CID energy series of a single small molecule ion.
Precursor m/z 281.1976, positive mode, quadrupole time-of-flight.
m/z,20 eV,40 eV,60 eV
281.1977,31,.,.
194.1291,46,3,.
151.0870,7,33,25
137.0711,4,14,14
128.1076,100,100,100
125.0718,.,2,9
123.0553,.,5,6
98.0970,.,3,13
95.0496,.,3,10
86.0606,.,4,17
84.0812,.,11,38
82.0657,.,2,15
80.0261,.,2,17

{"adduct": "[M+H]+", "fragments": "194.1291 C10H16N3O+, 151.0870 C8H11N2O+, 137.0711 C7H9N2O+, 128.1076 C7H14NO+, 98.0970 C6H12N+, 95.0496 C6H7O+, 86.0606 C4H8NO+, 84.0812 C5H10N+", "formula": "C14H24N4O2", "smiles": "COc1ccc(CN(C)C(C)CN2CCOCC2)nn1"}
